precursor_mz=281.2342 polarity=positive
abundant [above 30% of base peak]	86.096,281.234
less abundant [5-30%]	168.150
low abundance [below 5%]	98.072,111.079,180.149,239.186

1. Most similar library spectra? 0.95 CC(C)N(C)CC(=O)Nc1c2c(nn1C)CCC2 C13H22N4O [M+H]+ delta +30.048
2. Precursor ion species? [M+H]+
3. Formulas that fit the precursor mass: C12H29FN4O2 (-1.9 ppm), C15H28N4O (+2.2 ppm), C8H25FN10 (+7.7 ppm)
4. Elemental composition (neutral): C15H28N4O
5. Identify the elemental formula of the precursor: C15H29N4O+
6. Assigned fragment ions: 180.149 C10H18N3+, 168.150 C9H18N3+, 86.096 C5H12N+
7. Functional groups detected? amide; tertiary amine; pyrazole
8. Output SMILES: CC(C)N(C)CC(=O)Nc1cc(CC(C)(C)C)nn1C
9. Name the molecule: N-[3-(2,2-dimethylpropyl)-1-methyl-1H-pyrazol-5-yl]-2-[methyl(propan-2-yl)amino]acetamide
10. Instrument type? Bruker timsTOF Pro 2
11. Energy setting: stepped 20/40/60 eV
12. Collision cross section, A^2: 177.0
